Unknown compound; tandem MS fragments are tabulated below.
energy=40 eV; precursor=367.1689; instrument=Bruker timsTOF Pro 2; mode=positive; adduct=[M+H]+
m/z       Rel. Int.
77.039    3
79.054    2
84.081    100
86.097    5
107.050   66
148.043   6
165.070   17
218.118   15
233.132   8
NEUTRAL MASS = 366.1613
FRAGMENTS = 233.132 C10H21N2O2S+, 218.118 C13H16NO2+, 148.043 C5H10NO2S+, 107.050 C7H7O+, 86.097 C5H12N+, 84.081 C5H10N+
FORMULA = C18H26N2O4S
SMILES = O=C(Cc1cccc(O)c1)N1CCCC(S(=O)(=O)NC2CCCC2)C1
